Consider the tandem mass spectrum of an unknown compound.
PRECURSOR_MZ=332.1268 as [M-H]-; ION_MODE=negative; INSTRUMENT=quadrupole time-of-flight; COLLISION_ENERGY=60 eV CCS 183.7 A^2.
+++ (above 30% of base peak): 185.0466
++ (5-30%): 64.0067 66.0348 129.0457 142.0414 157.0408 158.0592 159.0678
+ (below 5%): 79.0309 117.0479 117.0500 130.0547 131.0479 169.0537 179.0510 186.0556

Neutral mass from [M-H]-: 332.1268 + 1.0073 = 333.1341 Da.
52 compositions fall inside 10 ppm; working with C17H15N7O (+0.8 ppm; RDBE 14).
Interpreting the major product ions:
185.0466 C9H5N4O-, loss of C8H9N3
159.0678 C8H7N4-, loss of C9H7N3O
157.0408 C9H5N2O-, loss of C8H9N5
142.0414 C8H4N3-, loss of C9H10N4O
129.0457 C8H5N2-, loss of C9H9N5O
79.0309 C4H3N2-, loss of C13H11N5O
66.0348 C4H4N-, loss of C13H10N6O
Substructure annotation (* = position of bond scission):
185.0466 *C(=O)Nc1ccc(-c2nnc[nH]2)cc1
159.0678 *Nc1ccc(-c2nnc[nH]2)cc1
142.0414 *c1ccc(-c2nnc[nH]2)cc1
79.0309 *c1cnn(C)c1*
Candidate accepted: Cn1ncc(C(=O)Nc2ccc(-c3nnc[nH]3)cc2)c1-n1cccc1, C17H15N7O.
